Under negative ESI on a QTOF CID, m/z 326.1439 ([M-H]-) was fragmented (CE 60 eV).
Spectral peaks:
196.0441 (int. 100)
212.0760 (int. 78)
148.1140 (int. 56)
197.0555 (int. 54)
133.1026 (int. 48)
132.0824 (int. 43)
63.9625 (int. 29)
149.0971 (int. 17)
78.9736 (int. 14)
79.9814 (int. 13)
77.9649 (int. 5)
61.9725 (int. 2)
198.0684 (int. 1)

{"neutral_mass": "327.1504", "fragments": "212.0760 C10H14NO2S-, 196.0441 C9H10NO2S-, 133.1026 C10H13-", "formula": "C16H25NO4S", "groups": "carboxylic acid; sulfonamide; benzene ring", "smiles": "CC(C)CC(NS(=O)(=O)c1ccc(C(C)(C)C)cc1)C(=O)O"}
